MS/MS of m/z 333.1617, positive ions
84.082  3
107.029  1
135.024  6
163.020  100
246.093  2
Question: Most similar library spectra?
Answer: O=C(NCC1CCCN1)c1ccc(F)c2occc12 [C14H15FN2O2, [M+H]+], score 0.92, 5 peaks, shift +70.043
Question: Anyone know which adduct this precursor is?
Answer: [M+H]+
Question: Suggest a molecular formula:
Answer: C18H21FN2O3
Question: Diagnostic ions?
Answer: 84.082 = tetrahydropyridinium (piperidine type)
Question: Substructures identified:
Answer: amide; benzene ring; piperidine; furan; aryl fluoride
Question: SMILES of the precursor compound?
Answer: CCNC(=O)CC1CCCCN1C(=O)c1ccc(F)c2occc12
Question: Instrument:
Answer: Bruker timsTOF Pro 2
Question: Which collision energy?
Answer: 40 eV
Question: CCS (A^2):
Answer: 176.4
